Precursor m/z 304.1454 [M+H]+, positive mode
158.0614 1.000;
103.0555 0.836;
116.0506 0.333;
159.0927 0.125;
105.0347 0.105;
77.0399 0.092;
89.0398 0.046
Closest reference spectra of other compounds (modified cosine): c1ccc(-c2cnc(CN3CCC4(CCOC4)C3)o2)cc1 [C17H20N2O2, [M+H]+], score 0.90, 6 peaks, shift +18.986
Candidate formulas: C7H20F2N7O2P (-1.0 ppm), C18H22ClNO (-2.9 ppm), C19H17N3O (+3.2 ppm), C9H23FN3O5P (+7.2 ppm); 28 CHNOPSFCl formulas within 10 ppm
Which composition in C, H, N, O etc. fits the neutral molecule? C19H17N3O
Assign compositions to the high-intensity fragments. 159.0927 C10H11N2+; 158.0614 C10H8NO+; 116.0506 C8H6N+; 103.0555 C8H7+; 77.0399 C6H5+
Tentative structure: CN(Cc1ccc(C#N)cc1)Cc1ncc(-c2ccccc2)o1
Instrument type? Bruker timsTOF Pro 2
Energy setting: stepped 20/40/60 eV
Collision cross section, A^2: 181.2
